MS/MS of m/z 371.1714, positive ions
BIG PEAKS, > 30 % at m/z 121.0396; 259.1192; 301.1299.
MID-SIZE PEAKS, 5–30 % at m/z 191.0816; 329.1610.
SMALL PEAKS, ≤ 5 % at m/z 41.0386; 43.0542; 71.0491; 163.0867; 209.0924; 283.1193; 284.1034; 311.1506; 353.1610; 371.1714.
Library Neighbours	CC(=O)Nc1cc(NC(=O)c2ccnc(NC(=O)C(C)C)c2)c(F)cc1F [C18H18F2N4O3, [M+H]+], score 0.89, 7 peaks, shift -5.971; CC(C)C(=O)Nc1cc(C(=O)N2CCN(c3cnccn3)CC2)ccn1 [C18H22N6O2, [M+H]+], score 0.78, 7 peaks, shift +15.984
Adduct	[M+H]+
Formula	C19H22N4O4
Fragments	329.1610 C17H21N4O3+; 301.1299 C15H17N4O3+; 259.1192 C13H15N4O2+; 191.0816 C10H11N2O2+; 163.0867 C9H11N2O+; 121.0396 C6H5N2O+
Groups	amide; methoxy; benzene ring; pyridine
Smiles	COc1ccc(NC(C)=O)cc1NC(=O)c1ccnc(NC(=O)C(C)C)c1
Instrument	Orbitrap ID-X
Collision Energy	NCE 30%
